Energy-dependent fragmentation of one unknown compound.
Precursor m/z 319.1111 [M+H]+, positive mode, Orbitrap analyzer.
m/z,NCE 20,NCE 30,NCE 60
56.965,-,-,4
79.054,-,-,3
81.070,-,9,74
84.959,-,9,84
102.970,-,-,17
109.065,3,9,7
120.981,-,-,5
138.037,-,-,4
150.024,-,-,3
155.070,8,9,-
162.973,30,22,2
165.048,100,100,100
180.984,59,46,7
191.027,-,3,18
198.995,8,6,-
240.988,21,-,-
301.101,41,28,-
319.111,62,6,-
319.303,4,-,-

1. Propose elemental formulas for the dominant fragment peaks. 301.101 C16H17N2O2S+; 191.027 C9H7N2OS+; 165.048 C8H9N2S+; 81.070 C6H9+
2. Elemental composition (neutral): C16H18N2O3S
3. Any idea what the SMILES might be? Cc1cccc2sc(NC(=O)C3CCCCC3C(=O)O)nc12
4. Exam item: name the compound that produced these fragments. 2-{[(4-methyl-1,3-benzothiazol-2-yl)amino]carbonyl}cyclohexanecarboxylic acid
